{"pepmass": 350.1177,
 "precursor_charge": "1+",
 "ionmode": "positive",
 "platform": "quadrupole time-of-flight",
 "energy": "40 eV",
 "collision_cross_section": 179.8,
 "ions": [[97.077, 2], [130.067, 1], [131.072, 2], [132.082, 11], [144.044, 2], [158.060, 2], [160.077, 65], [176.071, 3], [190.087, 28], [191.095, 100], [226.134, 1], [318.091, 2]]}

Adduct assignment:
[M+H]+
Composition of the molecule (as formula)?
C16H19N3O4S
Exercise: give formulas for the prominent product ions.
191.095 C11H13NO2+; 190.087 C11H12NO2+; 160.077 C10H10NO+; 132.082 C9H10N+
Enter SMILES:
COC(=O)c1ccc2c(c1)CCCN2S(=O)(=O)c1cn(C)c(C)n1
